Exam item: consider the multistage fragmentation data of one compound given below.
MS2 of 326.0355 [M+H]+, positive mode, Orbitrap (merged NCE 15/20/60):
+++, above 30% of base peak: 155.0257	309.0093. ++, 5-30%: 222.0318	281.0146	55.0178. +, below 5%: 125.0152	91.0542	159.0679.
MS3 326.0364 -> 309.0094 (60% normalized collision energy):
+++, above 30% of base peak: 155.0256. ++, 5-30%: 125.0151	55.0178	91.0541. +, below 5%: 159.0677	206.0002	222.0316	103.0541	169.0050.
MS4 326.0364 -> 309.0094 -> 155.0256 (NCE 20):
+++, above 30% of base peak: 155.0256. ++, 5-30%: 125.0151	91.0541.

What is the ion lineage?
C13H13ClN3O3S+ -(H3N)-> C13H10ClN2O3S+
formula	C13H12ClN3O3S
class	Organoheterocyclic compounds > Diazines > Pyrimidines and pyrimidine derivatives
smiles	COc1ccc(Cl)cc1-c1cc(=O)[nH]c(=S)n1CC(N)=O
